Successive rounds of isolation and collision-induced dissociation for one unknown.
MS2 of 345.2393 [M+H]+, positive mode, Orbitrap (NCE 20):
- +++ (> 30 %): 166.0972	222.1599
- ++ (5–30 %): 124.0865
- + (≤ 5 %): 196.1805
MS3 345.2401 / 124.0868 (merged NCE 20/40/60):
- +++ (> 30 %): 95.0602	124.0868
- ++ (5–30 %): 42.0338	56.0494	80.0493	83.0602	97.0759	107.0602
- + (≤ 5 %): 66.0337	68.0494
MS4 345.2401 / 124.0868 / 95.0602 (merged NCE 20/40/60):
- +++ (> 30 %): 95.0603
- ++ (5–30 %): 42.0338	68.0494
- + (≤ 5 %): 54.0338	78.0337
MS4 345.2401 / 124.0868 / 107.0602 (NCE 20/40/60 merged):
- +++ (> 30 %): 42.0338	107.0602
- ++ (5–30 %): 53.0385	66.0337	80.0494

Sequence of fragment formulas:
C18H29N6O+, minus C12H19N3O gives C6H10N3+, minus CH3N gives C5H7N2+
C18H29N6O+, minus C12H19N3O gives C6H10N3+, minus H3N gives C6H7N2+
Question: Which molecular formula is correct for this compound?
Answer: C18H28N6O
Question: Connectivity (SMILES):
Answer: Cc1nccc(CNC(=O)Nc2cc(C(C)(C)C)nn2C(C)(C)C)n1
